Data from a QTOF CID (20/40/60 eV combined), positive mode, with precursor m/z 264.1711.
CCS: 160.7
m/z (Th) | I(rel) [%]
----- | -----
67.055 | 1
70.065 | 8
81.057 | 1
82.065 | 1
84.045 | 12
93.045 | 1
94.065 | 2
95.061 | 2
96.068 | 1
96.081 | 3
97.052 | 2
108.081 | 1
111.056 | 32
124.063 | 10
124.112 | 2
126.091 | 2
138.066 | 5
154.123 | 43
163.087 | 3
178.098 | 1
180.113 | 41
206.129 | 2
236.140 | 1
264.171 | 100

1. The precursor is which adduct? [M+H]+
2. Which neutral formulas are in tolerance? C14H21N3O2 (+1.7 ppm), C11H22FN3O3 (-2.6 ppm), C9H22ClN7 (+4.9 ppm), C13H26ClNO2 (-5.3 ppm); 7 CHNOPSFCl formulas within 10 ppm
3. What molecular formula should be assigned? C14H21N3O2
4. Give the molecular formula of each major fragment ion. 180.113 C9H14N3O+; 154.123 C9H16NO+; 124.063 C6H8N2O+; 111.056 C5H7N2O+; 84.045 C4H6NO+
5. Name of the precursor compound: 6-methyl-2-({6-methyl-5-oxa-8-azaspiro[3.5]nonan-8-yl}methyl)pyrimidin-4-ol
6. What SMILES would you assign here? c1(C)cc(O)nc(CN2CC(C)OC3(CCC3)C2)n1
